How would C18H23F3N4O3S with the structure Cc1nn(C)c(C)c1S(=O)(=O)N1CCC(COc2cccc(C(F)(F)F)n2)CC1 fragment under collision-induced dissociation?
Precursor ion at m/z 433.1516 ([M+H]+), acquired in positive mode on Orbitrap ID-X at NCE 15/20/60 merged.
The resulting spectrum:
56.0492 : 253 <C3H6N+>, 109.0757 : 30 <C6H9N2+>, 125.0707 : 76, 173.0379 : 653 <C6H9N2O2S+>, 270.1270 : 1000 <C12H20N3O2S+>
